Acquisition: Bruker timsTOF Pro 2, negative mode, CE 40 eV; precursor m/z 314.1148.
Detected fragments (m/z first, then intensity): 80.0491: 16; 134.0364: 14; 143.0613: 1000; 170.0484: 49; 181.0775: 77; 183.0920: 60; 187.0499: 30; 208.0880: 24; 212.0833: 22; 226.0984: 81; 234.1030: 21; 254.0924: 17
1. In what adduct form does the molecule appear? [M-H]-
2. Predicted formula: C16H17N3O4
3. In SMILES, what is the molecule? O=C(O)CC1CN(C(=O)c2cc(-c3ccccc3)[nH]n2)CCO1
